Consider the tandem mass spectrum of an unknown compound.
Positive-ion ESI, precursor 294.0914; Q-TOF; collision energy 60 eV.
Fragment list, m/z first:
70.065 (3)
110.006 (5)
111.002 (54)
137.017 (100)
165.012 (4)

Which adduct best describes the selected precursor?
[M+H]+
Which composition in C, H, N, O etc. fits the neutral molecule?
C13H15N3O3S
Identify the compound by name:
methyl 1-(2-{imidazo[2,1-b][1,3]thiazol-6-yl}acetyl)pyrrolidine-2-carboxylate
Please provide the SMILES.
COC(=O)C1CCCN1C(=O)Cc1cn2ccsc2n1
